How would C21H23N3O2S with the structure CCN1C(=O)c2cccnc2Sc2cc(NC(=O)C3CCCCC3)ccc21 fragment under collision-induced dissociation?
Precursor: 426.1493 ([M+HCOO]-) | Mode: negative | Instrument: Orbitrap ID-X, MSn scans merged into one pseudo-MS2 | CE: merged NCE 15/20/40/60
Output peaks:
m/z 41.998:23% "CNO-"; 143.053:4%; 182.048:9%; 211.087:9% "C13H11N2O-"; 236.047:4%; 236.083:3% "C14H10N3O-"; 240.024:3% "C12H6N3OS-"; 241.031:11%; 268.018:24% "C13H6N3O2S-"; 269.063:5%; 270.071:16% "C14H12N3OS-"; 380.144:100% "C21H22N3O2S-".
